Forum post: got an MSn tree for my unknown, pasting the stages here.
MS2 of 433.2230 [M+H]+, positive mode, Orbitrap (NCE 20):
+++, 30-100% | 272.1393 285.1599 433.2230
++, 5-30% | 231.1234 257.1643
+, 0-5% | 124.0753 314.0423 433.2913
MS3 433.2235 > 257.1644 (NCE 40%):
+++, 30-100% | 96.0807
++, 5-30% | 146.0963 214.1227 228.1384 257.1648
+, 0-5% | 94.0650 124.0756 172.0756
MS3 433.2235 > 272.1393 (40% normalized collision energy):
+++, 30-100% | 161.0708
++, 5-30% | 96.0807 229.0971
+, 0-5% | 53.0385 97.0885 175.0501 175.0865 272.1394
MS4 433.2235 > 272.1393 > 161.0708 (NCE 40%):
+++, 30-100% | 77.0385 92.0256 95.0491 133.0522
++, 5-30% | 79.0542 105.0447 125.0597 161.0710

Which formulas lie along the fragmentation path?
C25H29N4O3+ -(C9H8N2O2)-> C16H21N2O+
C25H29N4O3+ -(C10H11NO)-> C15H18N3O2+ -(C6H9NO)-> C9H9N2O+
Proposed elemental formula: C25H28N4O3
What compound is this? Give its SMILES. COc1ccc(-c2noc(C3CCN(CC(=O)Nc4ccc5c(c4)CCC5)CC3)n2)cc1
